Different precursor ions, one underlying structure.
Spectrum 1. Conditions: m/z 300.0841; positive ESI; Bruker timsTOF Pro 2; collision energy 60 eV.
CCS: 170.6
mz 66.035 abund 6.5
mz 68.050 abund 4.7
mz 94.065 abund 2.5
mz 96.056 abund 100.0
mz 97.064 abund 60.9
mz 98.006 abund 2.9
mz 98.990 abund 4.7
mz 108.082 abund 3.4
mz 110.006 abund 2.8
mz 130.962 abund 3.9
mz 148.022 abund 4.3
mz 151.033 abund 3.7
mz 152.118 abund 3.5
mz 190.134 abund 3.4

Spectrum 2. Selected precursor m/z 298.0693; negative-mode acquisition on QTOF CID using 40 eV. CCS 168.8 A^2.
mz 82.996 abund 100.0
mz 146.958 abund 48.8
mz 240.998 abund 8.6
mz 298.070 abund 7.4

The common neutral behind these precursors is 299.0768 from 300.0841 as [M+H]+; 299.0766 from 298.0693 as [M-H]-.
{"formula": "C12H17N3O2S2", "fragments": "from the [M+H]+ precursor, 152.118 C8H14N3+; 130.962 C4H3OS2+; 108.082 C7H10N+; 96.056 C4H6N3+; 66.035 C4H4N+", "smiles": "CC(C)(C)Cc1cc(NS(=O)(=O)c2cccs2)n[nH]1"}
